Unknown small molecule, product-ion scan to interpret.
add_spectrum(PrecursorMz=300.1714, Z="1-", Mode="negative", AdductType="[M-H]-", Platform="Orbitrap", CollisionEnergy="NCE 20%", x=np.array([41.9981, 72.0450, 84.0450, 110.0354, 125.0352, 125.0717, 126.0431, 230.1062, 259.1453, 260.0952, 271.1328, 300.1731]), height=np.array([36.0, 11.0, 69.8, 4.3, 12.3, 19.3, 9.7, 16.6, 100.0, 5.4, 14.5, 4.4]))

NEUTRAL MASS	301.1790
PRECURSOR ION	C17H22N3O2-
FRAGMENTS	125.0717 C6H9N2O-, 84.0450 C4H6NO-, 41.9981 CNO-
DIAGNOSTIC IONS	41.9981 = cyanate
FORMULA	C17H23N3O2
RDBE	8
GROUPS	urea, benzene ring
SMILES	c1c(C)cc(C(C)NC(=O)Nc2c(C)noc2CC)cc1C
